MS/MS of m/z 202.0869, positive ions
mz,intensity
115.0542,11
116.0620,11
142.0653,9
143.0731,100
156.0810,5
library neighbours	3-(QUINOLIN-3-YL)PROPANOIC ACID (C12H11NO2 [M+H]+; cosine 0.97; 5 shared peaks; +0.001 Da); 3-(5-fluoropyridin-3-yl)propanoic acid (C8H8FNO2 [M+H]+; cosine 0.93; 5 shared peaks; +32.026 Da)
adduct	[M+H]+
neutral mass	201.0790
formula	C12H11NO2
precursor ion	C12H12NO2+
smiles	O=C(O)CCc1cncc2ccccc12
instrument	Orbitrap ID-X
collision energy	60% (normalized)
